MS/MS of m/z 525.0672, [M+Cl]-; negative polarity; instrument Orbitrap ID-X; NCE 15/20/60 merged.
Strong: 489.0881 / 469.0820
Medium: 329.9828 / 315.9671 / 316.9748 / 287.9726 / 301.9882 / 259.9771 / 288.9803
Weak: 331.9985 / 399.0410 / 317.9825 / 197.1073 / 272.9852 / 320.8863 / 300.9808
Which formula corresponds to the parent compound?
C23H21Cl2FN4O3
Annotated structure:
C=CC(=O)N1CCC(Oc2cc3c(Nc4ccc(Cl)c(Cl)c4F)ncnc3cc2OC)CC1
Best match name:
Poziotinib
